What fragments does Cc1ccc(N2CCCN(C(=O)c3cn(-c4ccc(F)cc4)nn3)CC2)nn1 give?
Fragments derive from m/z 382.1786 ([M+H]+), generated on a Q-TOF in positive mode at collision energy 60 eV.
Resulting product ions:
over 30%: m/z 95.029 [C6H4F+], 122.072 [C6H8N3+], 134.040, 136.087 [C7H10N3+], 162.035, 164.051
5 to 30%: m/z 93.045, 95.061 [C5H7N2+], 107.029, 109.045 [C7H6F+], 110.071 [C5H8N3+], 122.041, 134.071 [C7H8N3+], 136.056, 148.087 [C8H10N3+], 150.103 [C8H12N3+]
